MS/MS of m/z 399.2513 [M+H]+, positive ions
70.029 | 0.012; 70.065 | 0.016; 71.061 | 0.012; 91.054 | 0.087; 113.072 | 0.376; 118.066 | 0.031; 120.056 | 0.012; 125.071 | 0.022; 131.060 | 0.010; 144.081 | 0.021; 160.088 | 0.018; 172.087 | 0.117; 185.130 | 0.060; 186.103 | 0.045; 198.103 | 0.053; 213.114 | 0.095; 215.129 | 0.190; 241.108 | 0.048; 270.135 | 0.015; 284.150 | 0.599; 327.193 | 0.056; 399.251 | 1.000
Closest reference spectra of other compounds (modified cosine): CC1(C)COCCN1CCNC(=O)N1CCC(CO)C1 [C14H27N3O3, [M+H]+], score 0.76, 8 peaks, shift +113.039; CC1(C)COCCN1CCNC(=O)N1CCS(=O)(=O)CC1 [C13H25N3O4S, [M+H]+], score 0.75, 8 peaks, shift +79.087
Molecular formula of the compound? C21H30N6O2
Peak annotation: 284.150 C15H18N5O+; 215.129 C12H15N4+; 213.114 C12H13N4+; 172.087 C10H10N3+; 113.072 C5H9N2O+
Which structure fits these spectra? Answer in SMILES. CC1(C)COCCN1CCNC(=O)N1CCn2c(Cc3ccccc3)nnc2C1
Instrument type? Bruker timsTOF Pro 2
Collision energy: 20/40/60 eV combined
CCS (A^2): 192.2
